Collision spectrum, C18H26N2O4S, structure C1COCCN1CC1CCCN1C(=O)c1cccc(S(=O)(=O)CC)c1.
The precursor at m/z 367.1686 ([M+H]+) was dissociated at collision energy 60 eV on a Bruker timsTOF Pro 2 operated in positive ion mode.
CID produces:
HIGH (>30%): 187.1002 / 197.0276. MID (5-30%): 104.0267 / 122.9907 / 141.0016 / 168.9964 / 169.0327 / 252.0694 / 280.0998. LOW (<5%): 76.0312 / 113.0063 / 118.0664 / 159.1050 / 199.0255.
Ion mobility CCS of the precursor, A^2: 192.6
